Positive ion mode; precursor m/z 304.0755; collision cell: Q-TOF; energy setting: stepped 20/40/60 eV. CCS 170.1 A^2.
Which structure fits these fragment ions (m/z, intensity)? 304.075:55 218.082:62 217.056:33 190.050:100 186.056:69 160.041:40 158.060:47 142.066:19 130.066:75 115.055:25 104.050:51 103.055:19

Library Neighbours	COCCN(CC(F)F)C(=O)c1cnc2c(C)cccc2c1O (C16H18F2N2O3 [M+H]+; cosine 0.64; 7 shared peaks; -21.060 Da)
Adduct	[M+H]+
Formula	C14H13N3O3S
Rdbe	10
Smiles	COC(=O)c1cccc2c1CCCN2C(=O)c1cnns1
